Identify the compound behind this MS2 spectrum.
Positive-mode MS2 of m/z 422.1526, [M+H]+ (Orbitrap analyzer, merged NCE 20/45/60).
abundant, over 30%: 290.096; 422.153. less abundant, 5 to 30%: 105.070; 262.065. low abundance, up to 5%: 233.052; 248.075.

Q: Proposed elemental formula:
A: C23H23N3O3S
Q: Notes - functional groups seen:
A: amide, lactam, benzene ring, thiazole
Q: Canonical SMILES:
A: CCN1C(=O)COc2ccc(-c3nc(NC(=O)CCc4ccccc4)sc3C)cc21
